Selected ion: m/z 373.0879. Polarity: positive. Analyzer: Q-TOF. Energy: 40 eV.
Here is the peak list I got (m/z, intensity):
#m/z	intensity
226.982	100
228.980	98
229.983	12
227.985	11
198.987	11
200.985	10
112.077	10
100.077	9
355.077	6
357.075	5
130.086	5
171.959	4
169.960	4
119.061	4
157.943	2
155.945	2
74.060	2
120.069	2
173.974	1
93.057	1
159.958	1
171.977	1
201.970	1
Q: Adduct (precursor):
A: [M+H]+
Q: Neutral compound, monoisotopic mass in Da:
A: 372.0797
Q: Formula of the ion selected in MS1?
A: C14H22BrN4O3+
Q: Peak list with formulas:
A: 226.982 C8H8BrN2O+, 198.987 C7H8BrN2+, 112.077 C6H10NO+
Q: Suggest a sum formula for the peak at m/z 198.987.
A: C7H8BrN2+
Q: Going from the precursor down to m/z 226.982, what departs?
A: C6H14N2O2
Q: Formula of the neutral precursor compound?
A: C14H21BrN4O3
Q: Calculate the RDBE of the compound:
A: 6
Q: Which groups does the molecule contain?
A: amide; alcohol; secondary amine; aniline nitrogen; pyridine; morpholine; aryl bromide
Q: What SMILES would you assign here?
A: O1CCNC(CO)(CNC(=O)c2cc(Br)cnc2N(C)C)C1
